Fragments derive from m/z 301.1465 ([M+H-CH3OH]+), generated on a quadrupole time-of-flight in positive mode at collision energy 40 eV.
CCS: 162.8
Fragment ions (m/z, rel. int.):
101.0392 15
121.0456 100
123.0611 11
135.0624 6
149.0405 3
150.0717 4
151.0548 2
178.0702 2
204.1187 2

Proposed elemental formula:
C17H21FN4O2
Output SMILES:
COC(C)(C(=O)N1CCC(n2cncn2)CC1)c1ccccc1F
